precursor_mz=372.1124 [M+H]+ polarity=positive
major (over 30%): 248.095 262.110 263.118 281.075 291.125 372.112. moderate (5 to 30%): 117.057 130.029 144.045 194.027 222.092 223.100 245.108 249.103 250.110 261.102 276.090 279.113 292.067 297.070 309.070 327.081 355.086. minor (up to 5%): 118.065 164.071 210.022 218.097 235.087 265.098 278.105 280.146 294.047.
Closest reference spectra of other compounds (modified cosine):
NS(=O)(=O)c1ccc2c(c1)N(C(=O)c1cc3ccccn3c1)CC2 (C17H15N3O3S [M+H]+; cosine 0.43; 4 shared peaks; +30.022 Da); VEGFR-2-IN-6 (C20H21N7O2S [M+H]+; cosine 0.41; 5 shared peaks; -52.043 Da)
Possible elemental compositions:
C17H17N5O3S (-0.2 ppm), C19H18ClF4N (-3.4 ppm), C12H12F3N9O2 (-4.0 ppm), C14H24ClF2N3S2 (-4.6 ppm); 56 CHNOPSFCl formulas within 5 ppm
Give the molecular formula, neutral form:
C17H17N5O3S
Formula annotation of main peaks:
355.086 C17H15N4O3S+, 291.125 C17H15N4O+, 222.092 C15H12NO+, 194.027 C9H8NO2S+, 144.045 C9H6NO+, 117.057 C8H7N+
SMILES:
Cc1cc(S(N)(=O)=O)cc(NC(=O)c2cccc(-n3ccnn3)c2)c1C
Which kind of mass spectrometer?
Orbitrap ID-X
Energy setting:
NCE 20%
